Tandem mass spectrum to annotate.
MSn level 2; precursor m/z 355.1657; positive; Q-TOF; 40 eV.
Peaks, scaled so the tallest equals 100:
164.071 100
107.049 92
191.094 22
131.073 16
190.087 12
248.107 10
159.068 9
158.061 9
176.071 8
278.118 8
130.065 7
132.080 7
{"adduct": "[M+H]+", "neutral_mass": "354.1580", "precursor_ion": "C20H23N2O4+", "fragments": "248.107 C17H14NO+, 191.094 C11H13NO2+, 190.087 C11H12NO2+, 164.071 C9H10NO2+, 159.068 C10H9NO+, 158.061 C10H8NO+, 131.073 C9H9N+, 107.049 C7H7O+", "formula": "C20H22N2O4", "rdbe": "11", "groups": "ester; amide; methoxy; aniline nitrogen; benzene ring", "smiles": "COC(=O)c1cccc2c1CCCN2Cc1cccc(OCC(N)=O)c1"}
